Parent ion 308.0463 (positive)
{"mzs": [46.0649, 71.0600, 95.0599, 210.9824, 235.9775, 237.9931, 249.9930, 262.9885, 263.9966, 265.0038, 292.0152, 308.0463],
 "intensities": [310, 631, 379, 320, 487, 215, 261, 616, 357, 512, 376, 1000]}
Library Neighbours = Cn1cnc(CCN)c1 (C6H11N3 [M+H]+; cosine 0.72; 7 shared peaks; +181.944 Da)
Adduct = [M+H]+
Formula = C13H11Cl2N5
Rdbe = 10
Groups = benzene ring; pyrazole; pyrimidine; aryl chloride
Smiles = CN(C)c1ncnc2c1cnn2-c1ccc(Cl)c(Cl)c1
Instrument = Orbitrap ID-X
Collision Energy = NCE 60
